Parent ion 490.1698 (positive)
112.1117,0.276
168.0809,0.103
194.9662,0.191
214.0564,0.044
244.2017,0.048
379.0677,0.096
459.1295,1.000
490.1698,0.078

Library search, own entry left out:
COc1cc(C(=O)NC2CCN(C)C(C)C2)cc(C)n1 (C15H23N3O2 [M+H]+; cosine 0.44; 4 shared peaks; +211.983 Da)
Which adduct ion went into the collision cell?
[M+H]+
Candidate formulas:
C18H28N5O9P (+0.1 ppm), C28H28ClN3OS (-3.3 ppm), C23H31ClF2NO4P (-4.5 ppm); 161 CHNOPSFCl formulas within 5 ppm
Write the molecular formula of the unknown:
C28H28ClN3OS
Annotated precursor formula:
C28H29ClN3OS+
Losses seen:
CH5N (methylamine) to 459.1295
Notes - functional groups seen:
amide; secondary amine; benzene ring; pyridine; thiophene; aryl chloride
Deduced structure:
CNC1CCC(N(Cc2cccc(-c3ccncc3)c2)C(=O)c2sc3ccccc3c2Cl)CC1
MS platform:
Orbitrap ID-X
Energy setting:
20% (normalized)
